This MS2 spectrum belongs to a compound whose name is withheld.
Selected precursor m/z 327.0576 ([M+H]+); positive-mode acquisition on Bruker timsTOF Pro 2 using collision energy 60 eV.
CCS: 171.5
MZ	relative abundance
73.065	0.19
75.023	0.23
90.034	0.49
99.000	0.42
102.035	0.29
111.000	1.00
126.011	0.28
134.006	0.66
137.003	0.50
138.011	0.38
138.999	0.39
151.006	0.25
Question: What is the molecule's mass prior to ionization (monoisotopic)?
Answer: 326.0492
Question: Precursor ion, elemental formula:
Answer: C14H16ClN2O3S+
Question: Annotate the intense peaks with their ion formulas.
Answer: 151.006 C7H4ClN2+; 111.000 C6H4Cl+; 75.023 C6H3+
Question: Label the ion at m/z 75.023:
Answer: C6H3+
Question: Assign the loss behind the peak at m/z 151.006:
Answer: C7H12O3S
Question: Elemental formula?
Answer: C14H15ClN2O3S
Question: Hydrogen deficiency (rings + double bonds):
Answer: 8
Question: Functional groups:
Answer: ester, methoxy, thioether, benzene ring, aryl chloride
Question: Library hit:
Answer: methyl 2-{[5-(2-chlorophenyl)-1,3,4-oxadiazol-2-yl]sulfanyl}-3-methylbutanoate
Question: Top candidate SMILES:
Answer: COC(=O)C(Sc1nnc(-c2ccccc2Cl)o1)C(C)C
